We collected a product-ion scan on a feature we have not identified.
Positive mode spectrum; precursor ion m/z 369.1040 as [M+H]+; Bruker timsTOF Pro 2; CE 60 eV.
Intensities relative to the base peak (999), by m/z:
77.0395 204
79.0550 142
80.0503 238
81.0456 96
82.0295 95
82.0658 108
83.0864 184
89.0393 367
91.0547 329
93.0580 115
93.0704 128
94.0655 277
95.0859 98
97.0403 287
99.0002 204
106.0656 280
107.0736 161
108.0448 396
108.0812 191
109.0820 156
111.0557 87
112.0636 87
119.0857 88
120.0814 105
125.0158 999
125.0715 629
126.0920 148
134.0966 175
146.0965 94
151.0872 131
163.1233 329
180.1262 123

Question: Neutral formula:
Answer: C17H21ClN2O3S
Question: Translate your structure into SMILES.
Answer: Cc1ccc(Cl)cc1S(=O)(=O)Nc1onc(C2CCCCC2)c1C
